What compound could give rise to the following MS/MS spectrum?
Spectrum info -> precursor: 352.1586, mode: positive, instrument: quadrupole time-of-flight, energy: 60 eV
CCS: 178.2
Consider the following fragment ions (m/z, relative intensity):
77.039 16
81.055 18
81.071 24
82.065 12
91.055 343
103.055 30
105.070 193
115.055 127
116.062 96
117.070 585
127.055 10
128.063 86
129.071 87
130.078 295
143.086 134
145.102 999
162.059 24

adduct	[M+H]+
formula	C18H25NO4S
groups	amide; alcohol; benzene ring
smiles	C1Cc2ccccc2CC1(C)C(=O)NCC1(O)CCS(=O)(=O)CC1
name	N-[(4-hydroxy-1,1-dioxo-1lambda6-thian-4-yl)methyl]-2-methyl-1,2,3,4-tetrahydronaphthalene-2-carboxamide
